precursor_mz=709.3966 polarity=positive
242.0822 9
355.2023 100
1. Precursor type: [2M+H]+
2. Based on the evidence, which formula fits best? C21H26N2O3
3. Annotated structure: Cc1ccc(C(=O)N2CC(C)CC(C)C2)cc1NC(=O)c1ccoc1C
4. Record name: N-[5-(3,5-dimethylpiperidine-1-carbonyl)-2-methylphenyl]-2-methylfuran-3-carboxamide
5. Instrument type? Bruker timsTOF Pro 2
6. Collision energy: 40 eV
7. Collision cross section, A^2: 255.4
